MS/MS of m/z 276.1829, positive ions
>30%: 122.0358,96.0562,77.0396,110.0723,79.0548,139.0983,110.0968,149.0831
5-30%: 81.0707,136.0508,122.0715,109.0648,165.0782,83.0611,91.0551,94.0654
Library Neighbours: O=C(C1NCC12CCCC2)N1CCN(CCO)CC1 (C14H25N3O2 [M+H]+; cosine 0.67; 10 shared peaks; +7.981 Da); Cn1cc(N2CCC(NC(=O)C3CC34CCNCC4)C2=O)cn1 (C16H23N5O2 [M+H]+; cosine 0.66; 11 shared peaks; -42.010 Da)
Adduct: [M+H]+
Formula: C14H21N5O
Precursor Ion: C14H22N5O+
Name: N-{4H,5H,6H,7H-pyrazolo[1,5-a]pyrazin-2-yl}-2-azaspiro[3.4]octane-1-carboxamide
Smiles: O=C(Nc1cc2n(n1)CCNC2)C1NCC12CCCC2
Instrument: Bruker timsTOF Pro 2
Collision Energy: 60 eV
